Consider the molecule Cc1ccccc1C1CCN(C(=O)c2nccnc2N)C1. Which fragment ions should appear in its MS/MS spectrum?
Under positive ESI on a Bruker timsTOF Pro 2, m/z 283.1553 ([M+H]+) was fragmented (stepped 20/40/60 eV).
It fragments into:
large	94.0405 [C4H4N3+], 96.0563 [C4H6N3+], 145.1015 [C11H13+], 283.1560 [C16H19N4O+]
medium	67.0298, 105.0704 [C8H9+], 122.0354 [C5H4N3O+], 124.0512 [C5H6N3O+], 130.0782 [C10H10+], 151.0619 [C6H7N4O+], 160.1126 [C11H14N+], 162.1282 [C11H16N+]
Collision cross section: 175.3
